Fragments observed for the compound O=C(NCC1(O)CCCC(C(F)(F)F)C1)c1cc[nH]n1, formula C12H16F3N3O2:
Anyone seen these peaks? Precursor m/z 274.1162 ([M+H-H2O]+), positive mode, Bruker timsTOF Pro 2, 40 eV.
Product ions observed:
strong (>30%): 95.0248
medium (5-30%): 123.0602 135.0427 163.0733
weak (<5%): 79.0553 85.0458 97.0453 103.0532 115.0355
CCS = 160.0
